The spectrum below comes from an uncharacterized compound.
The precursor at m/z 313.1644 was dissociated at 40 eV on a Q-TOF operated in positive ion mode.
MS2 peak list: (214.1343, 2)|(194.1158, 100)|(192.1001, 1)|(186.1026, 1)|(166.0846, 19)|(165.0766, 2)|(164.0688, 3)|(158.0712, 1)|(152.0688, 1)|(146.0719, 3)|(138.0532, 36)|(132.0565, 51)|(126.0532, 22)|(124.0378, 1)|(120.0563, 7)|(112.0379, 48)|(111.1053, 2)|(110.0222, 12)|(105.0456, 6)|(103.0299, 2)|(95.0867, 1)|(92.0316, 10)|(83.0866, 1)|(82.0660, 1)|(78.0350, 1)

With [M+H]+ as the ion type, we get M = 313.1644 - 1.0073 = 312.1571.
Even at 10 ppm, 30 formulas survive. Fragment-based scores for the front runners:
C10H17FN10O +0.1 ppm, 97%
C12H21ClN8 -2.1 ppm, 96%
C15H19F3N4 +3.0 ppm, 100%
C13H16N10 +3.8 ppm, 97%
C10H20N10S -7.0 ppm, 96%
In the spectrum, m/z 92.0316 is attributed to C3H4F2N+ from C15H19F3N4, which C13H16N10 cannot reproduce.
Most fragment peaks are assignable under C15H19F3N4, so it is kept (+3.0 ppm, RDBE 7).
Key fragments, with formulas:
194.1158 C9H15F3N+, loss of C6H5N3
166.0846 C7H11F3N+, loss of C8H9N3
138.0532 C5H7F3N+, loss of C10H13N3
132.0565 C7H6N3+, loss of C8H14F3N
126.0532 C4H7F3N+, loss of C11H13N3
112.0379 C3H5F3N+, loss of C12H15N3
110.0222 C3H3F3N+, loss of C12H17N3
Each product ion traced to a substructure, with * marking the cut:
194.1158 *CCC1CCN(CC(F)(F)F)CC1
166.0846 *C1CCN(CC(F)(F)F)CC1
132.0565 *CNc1ncccc1C#N
Match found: C15H19F3N4 / N#Cc1cccnc1NCCC1CCN(CC(F)(F)F)CC1
